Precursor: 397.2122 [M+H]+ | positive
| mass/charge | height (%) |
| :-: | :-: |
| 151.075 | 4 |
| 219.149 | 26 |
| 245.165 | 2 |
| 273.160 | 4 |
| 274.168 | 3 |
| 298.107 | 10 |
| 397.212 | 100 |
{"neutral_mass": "396.2049", "formula": "C23H28N2O4", "smiles": "COc1ccccc1OC(C)C(=O)Nc1cccc(C(=O)N2CCC(C)CC2)c1", "instrument": "Orbitrap ID-X", "collision_energy": "20% (normalized)"}
